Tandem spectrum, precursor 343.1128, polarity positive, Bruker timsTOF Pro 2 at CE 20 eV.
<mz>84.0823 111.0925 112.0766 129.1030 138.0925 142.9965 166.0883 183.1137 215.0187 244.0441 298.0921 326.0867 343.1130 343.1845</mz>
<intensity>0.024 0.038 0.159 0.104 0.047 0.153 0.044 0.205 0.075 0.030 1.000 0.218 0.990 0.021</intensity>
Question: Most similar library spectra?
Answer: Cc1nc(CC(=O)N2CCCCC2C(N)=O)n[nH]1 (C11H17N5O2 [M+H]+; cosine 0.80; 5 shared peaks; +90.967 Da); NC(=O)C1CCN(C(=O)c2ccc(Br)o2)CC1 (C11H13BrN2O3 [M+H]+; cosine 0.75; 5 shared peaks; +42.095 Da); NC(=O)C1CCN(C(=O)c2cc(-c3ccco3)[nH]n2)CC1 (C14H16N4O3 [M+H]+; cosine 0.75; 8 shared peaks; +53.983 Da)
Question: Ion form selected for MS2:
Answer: [M+H]+
Question: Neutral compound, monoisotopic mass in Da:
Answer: 342.1050
Question: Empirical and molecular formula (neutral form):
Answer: C15H19FN2O4S
Question: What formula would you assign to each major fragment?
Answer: 326.0867 C15H17FNO4S+; 298.0921 C14H17FNO3S+; 142.9965 C6H4FOS+; 129.1030 C6H13N2O+; 112.0766 C6H10NO+
Question: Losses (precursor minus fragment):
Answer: H3N (ammonia) to 326.0867; CH3NO (formamide (or NH3 + CO)) to 298.0921
Question: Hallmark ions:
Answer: 84.0823 = tetrahydropyridinium (piperidine type)
Question: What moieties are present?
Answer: amide; sulfone; benzene ring; piperidine; aryl fluoride
Question: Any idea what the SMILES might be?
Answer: NC(=O)C1CCN(C(=O)CCS(=O)(=O)c2ccc(F)cc2)CC1
